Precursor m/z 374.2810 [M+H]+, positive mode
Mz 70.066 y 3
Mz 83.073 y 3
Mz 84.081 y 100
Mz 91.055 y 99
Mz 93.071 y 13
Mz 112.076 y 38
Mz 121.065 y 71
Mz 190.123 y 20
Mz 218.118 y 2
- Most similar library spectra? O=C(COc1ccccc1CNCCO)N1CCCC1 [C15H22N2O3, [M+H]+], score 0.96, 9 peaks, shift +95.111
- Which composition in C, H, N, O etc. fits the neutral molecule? C22H35N3O2
- Can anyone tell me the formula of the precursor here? C22H36N3O2+
- What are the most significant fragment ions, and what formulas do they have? 190.123 C12H16NO+, 121.065 C8H9O+, 112.076 C6H10NO+, 91.055 C7H7+, 84.081 C5H10N+
- Motif-indicating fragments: 91.055 = benzyl/tropylium; 84.081 = tetrahydropyridinium (piperidine type); 70.066 = pyrrolinium (proline/pyrrolidine immonium)
- Unsaturation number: 7
- Top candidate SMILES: CC1(C)CC(NCc2ccccc2OCC(=O)N2CCCC2)CC(C)(C)N1
- Instrument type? Bruker timsTOF Pro 2
- Which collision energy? 60 eV
- Collision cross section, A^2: 194.2
